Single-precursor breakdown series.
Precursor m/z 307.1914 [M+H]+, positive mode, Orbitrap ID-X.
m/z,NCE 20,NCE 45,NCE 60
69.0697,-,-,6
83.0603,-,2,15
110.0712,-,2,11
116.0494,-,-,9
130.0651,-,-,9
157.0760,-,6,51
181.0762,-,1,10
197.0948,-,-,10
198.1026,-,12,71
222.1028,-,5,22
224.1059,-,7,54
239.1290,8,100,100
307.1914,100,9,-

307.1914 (C19H23N4+) rules the low-energy spectrum, and 239.1290 (C14H15N4+) rules the high-energy one.
1. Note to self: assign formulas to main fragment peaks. 239.1290 C14H15N4+, 224.1059 C13H12N4+, 222.1028 C14H12N3+, 198.1026 C12H12N3+
2. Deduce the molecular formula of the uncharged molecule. C19H22N4
3. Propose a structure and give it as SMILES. Cc1cc(NC2CCCC2)n2nc(C)c(-c3ccccc3)c2n1
